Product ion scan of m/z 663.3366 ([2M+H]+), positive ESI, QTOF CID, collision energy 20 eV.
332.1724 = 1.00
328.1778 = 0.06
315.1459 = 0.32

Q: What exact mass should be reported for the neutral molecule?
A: 331.1644
Q: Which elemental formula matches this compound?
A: C16H21N5O3
Q: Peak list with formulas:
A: 332.1724 C16H22N5O3+; 315.1459 C16H19N4O3+
Q: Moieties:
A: amide, piperidine
Q: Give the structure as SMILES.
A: C1CN(C(=O)C(C)C)CCC1c1nc(-c2cc(C(N)=O)c[nH]2)no1
